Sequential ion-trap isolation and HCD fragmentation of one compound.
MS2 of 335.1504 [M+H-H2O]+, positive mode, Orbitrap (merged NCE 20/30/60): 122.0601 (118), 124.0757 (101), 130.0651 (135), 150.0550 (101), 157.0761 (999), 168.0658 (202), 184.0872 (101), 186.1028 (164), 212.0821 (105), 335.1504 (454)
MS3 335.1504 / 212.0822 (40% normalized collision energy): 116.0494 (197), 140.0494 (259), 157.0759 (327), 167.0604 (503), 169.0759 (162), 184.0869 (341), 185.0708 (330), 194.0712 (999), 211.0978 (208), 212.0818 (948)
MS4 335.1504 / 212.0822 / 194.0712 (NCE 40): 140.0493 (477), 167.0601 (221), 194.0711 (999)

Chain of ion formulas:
C19H19N4O2+, minus C7H9NO gives C12H10N3O+, minus H2O gives C12H8N3+
{"formula": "C19H20N4O3", "smiles": "O=C(NCC(O)c1ccc(-n2cccn2)cc1)c1noc2c1CCCC2"}
